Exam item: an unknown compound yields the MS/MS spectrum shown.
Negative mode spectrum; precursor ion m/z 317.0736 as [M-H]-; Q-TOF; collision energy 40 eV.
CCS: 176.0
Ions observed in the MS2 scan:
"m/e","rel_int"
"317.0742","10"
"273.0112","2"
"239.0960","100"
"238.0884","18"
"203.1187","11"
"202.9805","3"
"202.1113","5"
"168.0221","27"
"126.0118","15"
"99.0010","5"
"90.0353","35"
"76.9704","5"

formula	C13H19ClN2O3S
smiles	CC(C)C(C)NC(=O)c1ccc(Cl)c(NS(C)(=O)=O)c1
name	4-chloro-3-methanesulfonamido-N-(3-methylbutan-2-yl)benzamide
